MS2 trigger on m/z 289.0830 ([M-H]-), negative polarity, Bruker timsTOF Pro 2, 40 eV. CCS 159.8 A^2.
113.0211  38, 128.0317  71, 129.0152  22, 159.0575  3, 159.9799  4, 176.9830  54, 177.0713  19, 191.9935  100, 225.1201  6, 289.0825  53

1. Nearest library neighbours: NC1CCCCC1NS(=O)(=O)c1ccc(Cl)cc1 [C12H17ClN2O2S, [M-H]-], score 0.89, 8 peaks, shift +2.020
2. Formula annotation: C12H16F2N2O2S
3. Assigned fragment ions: 191.9935 C6H4F2NO2S-; 176.9830 C6H3F2O2S-; 113.0211 C6H3F2-
4. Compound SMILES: CC1NCCCC1NS(=O)(=O)c1ccc(F)c(F)c1
